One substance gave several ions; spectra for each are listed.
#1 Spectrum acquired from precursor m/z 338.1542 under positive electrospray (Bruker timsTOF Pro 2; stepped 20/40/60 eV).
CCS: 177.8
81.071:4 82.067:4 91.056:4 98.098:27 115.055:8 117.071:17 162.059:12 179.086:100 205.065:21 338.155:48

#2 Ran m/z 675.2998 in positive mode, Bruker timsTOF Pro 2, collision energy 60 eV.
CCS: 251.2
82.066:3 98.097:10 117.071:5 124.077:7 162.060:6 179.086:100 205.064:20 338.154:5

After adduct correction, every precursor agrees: 337.1469 from 338.1542 as [M+H]+, 337.1463 from 675.2998 as [2M+H]+.
FORMULA: C16H23N3O3S
FRAGMENTS: from the [M+H]+ precursor, 162.059 C6H12NO2S+; 117.071 C9H9+; 115.055 C9H7+; 98.098 C6H12N+; 81.071 C6H9+
SMILES: NS(=O)(=O)CC1CCN(C(=O)NC2Cc3ccccc3C2)CC1
NAME: N-(2,3-dihydro-1H-inden-2-yl)-4-(sulfamoylmethyl)piperidine-1-carboxamide
